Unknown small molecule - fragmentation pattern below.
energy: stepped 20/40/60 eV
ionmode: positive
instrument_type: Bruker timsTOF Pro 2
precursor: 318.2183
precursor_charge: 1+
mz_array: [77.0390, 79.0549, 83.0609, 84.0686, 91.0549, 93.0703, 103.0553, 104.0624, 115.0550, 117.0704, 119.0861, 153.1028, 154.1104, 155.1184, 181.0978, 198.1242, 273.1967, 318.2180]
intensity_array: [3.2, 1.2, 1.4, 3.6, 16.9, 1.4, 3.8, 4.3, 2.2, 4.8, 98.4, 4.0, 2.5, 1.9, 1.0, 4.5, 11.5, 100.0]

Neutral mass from [M+H]+: 318.2183 - 1.0073 = 317.2110 Da.
At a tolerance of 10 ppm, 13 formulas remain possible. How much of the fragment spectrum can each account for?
C11H27N9S 0.0 ppm, 82%
C18H27N3O2 +2.2 ppm, 100%
C11H24FN9O +7.1 ppm, 95%
C13H25F2N7 -9.2 ppm, 78%
C16H26F3N3 +9.9 ppm, 78%
C18H27N3O2 is favoured by the fragmentation data (+2.2 ppm; RDBE 7).
Main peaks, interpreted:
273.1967 C17H25N2O+, loss of formamide (or NH3 + CO) (CH3NO)
198.1242 C9H16N3O2+, loss of C9H12
153.1028 C8H13N2O+, loss of C10H15NO
119.0861 C9H11+, loss of C9H17N3O2
117.0704 C9H9+, loss of C9H19N3O2
104.0624 C8H8+, loss of C10H20N3O2
91.0549 C7H7+, loss of C11H21N3O2; benzyl/tropylium
Conclusion: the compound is Cc1ccc(C)c(CN2CCN(C3(C(N)=O)CCOC3)CC2)c1, formula C18H27N3O2.
